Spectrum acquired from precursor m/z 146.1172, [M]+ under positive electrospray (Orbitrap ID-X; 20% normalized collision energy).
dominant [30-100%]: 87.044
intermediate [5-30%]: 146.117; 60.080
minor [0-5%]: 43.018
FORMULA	C7H16NO2+
FRAGMENTS	87.044 C4H7O2+; 60.080 C3H10N+; 43.018 C2H3O+
